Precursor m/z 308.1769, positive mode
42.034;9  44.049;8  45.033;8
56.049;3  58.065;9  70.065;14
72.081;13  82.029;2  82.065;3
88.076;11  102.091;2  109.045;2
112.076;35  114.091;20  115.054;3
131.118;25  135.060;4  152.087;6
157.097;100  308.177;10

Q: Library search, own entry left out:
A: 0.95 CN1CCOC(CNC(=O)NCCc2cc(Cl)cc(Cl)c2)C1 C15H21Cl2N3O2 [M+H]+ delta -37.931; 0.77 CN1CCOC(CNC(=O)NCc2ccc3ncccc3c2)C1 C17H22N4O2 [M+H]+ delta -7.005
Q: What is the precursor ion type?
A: [M+H]+
Q: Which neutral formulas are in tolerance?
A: C16H22FN3O2 (+0.1 ppm), C18H26ClNO (-2.2 ppm), C11H23ClFN7 (+2.8 ppm), C11H22F5N3O (+4.3 ppm); 8 CHNOPSFCl formulas within 5 ppm
Q: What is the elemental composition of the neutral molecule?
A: C16H22FN3O2
Q: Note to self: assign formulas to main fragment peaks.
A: 157.097 C7H13N2O2+, 131.118 C6H15N2O+, 112.076 C6H10NO+
Q: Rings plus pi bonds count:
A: 7
Q: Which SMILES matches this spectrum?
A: O=C(NCC1CN(C)CCO1)NC1CC1c1cccc(F)c1
Q: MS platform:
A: Orbitrap ID-X, MSn scans merged into one pseudo-MS2
Q: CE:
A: stepped or merged NCE 20/30/40/60
